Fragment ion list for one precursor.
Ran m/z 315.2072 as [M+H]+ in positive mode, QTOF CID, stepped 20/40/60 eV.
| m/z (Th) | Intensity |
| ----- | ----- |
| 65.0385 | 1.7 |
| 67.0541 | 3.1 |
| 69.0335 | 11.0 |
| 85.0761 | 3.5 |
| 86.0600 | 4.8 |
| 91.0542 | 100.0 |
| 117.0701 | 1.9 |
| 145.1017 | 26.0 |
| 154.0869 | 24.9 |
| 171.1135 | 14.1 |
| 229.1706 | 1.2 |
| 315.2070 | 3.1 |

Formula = C19H26N2O2
Smiles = O=C(CCCNC(=O)C1CC1)NC(c1ccccc1)C1CCC1
